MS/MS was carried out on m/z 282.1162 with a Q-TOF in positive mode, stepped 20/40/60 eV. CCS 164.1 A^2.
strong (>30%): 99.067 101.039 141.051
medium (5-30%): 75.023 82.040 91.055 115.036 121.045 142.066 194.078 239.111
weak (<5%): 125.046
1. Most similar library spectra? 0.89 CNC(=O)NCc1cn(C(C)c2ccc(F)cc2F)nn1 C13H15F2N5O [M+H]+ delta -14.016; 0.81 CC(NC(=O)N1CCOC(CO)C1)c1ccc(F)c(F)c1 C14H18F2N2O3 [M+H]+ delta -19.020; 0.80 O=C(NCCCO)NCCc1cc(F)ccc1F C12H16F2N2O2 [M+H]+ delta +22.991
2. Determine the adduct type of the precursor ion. [M+H]+
3. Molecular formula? C12H13F2N5O
4. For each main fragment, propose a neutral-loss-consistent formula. 141.051 C8H7F2+; 121.045 C8H6F+; 115.036 C6H5F2+; 101.039 C8H5+; 99.067 C3H7N4+; 91.055 C7H7+; 82.040 C3H4N3+; 75.023 C6H3+
5. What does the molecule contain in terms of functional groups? urea; benzene ring; aryl fluoride
6. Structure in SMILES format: CC(c1ccc(F)c(F)c1)n1cc(CNC(N)=O)nn1
